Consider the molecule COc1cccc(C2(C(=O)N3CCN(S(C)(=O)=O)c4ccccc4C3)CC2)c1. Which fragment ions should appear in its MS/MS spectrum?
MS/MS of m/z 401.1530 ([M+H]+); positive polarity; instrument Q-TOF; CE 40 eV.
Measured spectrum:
**W (below 5%)** 107.050 [C7H7O+]
**M (5-30%)** 132.057 [C9H8O+], 119.086 [C9H11+], 117.070 [C9H9+], 115.055 [C9H7+], 91.055 [C7H7+]
**S (above 30% of base peak)** 147.081 [C10H11O+]
Ion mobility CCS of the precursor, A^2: 188.5
